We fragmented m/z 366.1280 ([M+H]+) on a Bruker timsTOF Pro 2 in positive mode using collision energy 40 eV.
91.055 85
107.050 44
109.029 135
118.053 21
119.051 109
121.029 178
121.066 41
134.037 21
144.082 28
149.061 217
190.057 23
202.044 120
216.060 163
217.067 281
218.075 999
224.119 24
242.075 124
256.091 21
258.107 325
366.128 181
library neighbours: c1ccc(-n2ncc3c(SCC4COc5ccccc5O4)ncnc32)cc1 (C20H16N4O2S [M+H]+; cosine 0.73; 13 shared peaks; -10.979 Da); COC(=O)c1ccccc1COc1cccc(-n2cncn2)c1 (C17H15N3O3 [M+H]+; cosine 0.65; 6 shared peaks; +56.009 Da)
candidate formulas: C9H24FN5O5S2 (+1.2 ppm), C10H20N7O6P (-1.5 ppm), C20H19N3O2S (+2.5 ppm), C13H20FN3O8 (-7.4 ppm), C11H20ClF4N5O2 (-9.4 ppm); 101 CHNOPSFCl formulas within 10 ppm
formula: C20H19N3O2S
rdbe: 13
smiles: c1ccc2c(c1)OC(CSc1nnc(C3CC3)n1-c1ccccc1)CO2
name: 3-cyclopropyl-5-{[(2,3-dihydro-1,4-benzodioxin-2-yl)methyl]sulfanyl}-4-phenyl-4H-1,2,4-triazole
